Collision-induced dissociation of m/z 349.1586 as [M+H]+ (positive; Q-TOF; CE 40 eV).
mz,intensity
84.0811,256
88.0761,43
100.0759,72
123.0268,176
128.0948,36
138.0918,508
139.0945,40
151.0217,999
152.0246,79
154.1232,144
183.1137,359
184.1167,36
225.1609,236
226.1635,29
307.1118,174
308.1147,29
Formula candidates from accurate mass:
C8H20ClF3N10 (+0.1 ppm), C18H24N2O3S (+1.6 ppm), C20H25ClO3 (+6.0 ppm), C13H22F2N6OS (-8.8 ppm), C14H28Cl2F2N2O (-9.6 ppm); 68 CHNOPSFCl formulas within 10 ppm
Give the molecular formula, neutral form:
C18H24N2O3S
Annotation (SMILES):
CC1CN(C(=O)C2CSc3ccccc3O2)CC1N1CCOCC1
